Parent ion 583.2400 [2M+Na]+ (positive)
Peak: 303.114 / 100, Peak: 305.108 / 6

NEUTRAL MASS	280.1245
FORMULA	C14H20N2O2S
FRAGMENTS	303.114 C14H20N2NaO2S+
INSTRUMENT	Bruker timsTOF Pro 2
COLLISION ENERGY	40 eV
CCS	215.8
